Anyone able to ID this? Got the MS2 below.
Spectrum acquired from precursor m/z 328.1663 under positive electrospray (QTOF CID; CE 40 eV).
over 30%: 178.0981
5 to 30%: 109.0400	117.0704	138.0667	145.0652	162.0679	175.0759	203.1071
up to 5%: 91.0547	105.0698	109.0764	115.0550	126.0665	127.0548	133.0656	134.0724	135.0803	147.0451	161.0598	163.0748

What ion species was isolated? [M+H]+. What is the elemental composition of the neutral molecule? C18H21N3O3. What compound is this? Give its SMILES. COc1ccnc(N2CCCC2c2ccc3c(c2)OCCCO3)n1.
